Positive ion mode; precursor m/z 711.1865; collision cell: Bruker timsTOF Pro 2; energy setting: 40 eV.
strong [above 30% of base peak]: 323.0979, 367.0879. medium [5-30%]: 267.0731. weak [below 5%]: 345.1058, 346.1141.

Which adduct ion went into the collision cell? [2M+Na]+. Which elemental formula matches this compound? C15H15F3N2O4.
